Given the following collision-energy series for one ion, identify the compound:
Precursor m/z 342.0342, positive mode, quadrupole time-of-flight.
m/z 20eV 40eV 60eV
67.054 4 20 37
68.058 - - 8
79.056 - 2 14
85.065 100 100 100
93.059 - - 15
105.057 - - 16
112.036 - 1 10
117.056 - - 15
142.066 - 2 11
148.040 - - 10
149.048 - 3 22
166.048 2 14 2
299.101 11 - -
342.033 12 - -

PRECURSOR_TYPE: [M+H]+
Major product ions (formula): 149.048 C8H7NO2+; 148.040 C8H6NO2+; 93.059 C6H7N+; 85.065 C5H9O+; 79.056 C6H7+; 67.054 C5H7+
Which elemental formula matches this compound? C14H16BrNO4
Translate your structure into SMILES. Cc1c(NC(=O)C2CCCCO2)cc(Br)cc1C(=O)O
